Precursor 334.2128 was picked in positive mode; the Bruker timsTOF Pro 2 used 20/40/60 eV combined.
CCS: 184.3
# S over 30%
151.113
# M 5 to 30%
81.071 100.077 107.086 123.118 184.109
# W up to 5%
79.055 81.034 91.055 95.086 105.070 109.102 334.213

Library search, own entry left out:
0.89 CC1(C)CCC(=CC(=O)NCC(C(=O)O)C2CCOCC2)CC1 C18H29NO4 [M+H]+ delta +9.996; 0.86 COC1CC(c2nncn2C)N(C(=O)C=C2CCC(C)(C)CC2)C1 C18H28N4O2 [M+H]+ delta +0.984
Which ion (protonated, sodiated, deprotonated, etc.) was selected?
[M+H]+
Possible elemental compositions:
C18H27N3O3 (+0.8 ppm), C16H29F2N3S (+1.5 ppm), C17H32ClNO3 (-4.6 ppm), C16H26F3N3O (+8.2 ppm), C14H23N9O (+8.9 ppm); 16 CHNOPSFCl formulas within 10 ppm
Predicted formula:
C18H27N3O3
Label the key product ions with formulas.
151.113 C10H15O+, 123.118 C9H15+, 107.086 C8H11+, 100.077 C5H10NO+, 81.071 C6H9+
Can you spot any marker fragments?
100.077 = methylene-morpholinium
Substructure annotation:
amide, morpholine
Give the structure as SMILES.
Cc1noc(C2C(C)OCCN2C(=O)C=C2CCC(C)(C)CC2)n1
